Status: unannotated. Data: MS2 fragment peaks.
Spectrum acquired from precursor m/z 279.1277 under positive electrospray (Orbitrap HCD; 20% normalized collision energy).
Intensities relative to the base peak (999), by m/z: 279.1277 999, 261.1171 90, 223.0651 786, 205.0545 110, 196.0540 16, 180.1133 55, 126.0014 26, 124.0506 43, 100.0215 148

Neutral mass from [M+H]+: 279.1277 - 1.0073 = 278.1204 Da.
Searched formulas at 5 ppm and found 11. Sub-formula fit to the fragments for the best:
C14H24Cl2O 0.0 ppm, 77%
C13H18N4OS +1.0 ppm, 100%
C12H20ClFN2O2 +2.5 ppm, 79%
Second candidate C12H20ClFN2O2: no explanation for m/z 100.0215. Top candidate C13H18N4OS: C4H6NS+.
Best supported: C13H18N4OS, mass error +1.0 ppm, RDBE 7.
Sub-formulas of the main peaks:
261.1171 C13H17N4S+, loss of water (H2O)
223.0651 C9H11N4OS+, loss of C4H8
205.0545 C9H9N4S+, loss of C4H10O
180.1133 C9H14N3O+, loss of C4H5NS
100.0215 C4H6NS+, loss of C9H13N3O
Give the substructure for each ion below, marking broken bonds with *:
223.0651 *n1nc(NC(=O)c2scnc2C)cc1C
180.1133 *C(=O)Nc1cc(C)n(C(C)CC)n1
100.0215 *c1scnc1C
These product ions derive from CCC(C)n1nc(NC(=O)c2scnc2C)cc1C, molecular formula C13H18N4OS.
